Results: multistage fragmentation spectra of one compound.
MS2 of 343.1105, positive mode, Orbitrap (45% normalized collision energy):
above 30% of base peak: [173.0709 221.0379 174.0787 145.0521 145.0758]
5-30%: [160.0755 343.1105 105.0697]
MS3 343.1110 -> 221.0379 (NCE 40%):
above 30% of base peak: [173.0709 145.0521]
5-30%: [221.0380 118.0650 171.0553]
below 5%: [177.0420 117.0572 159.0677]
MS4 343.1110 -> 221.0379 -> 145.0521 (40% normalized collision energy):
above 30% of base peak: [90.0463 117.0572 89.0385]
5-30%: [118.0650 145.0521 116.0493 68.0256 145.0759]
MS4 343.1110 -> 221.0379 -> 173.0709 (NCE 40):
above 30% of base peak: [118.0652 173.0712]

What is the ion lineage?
C18H19N2O3S+ -(C8H10O)-> C10H9N2O2S+ -(CH2NOS)-> C9H7NO+
C18H19N2O3S+ -(C8H10O)-> C10H9N2O2S+ -(OS)-> C10H9N2O+
1. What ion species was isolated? [M+H]+
2. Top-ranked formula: C18H18N2O3S
3. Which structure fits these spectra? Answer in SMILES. Cc1cccc(CS(=O)(=O)NCc2ccc(-c3ccco3)nc2)c1
